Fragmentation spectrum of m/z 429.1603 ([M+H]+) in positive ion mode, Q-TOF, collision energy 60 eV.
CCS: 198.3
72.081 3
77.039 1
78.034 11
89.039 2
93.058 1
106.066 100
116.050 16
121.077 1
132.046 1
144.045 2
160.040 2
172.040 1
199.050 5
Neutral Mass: 428.1518
Formula: C21H24N4O4S
Precursor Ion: C21H25N4O4S+
Rdbe: 12
Name: 6-(diethylsulfamoyl)-2-hydroxy-N-[2-(pyridin-2-yl)ethyl]quinoline-4-carboxamide
Smiles: CCN(CC)S(=O)(=O)c1ccc2nc(O)cc(C(=O)NCCc3ccccn3)c2c1
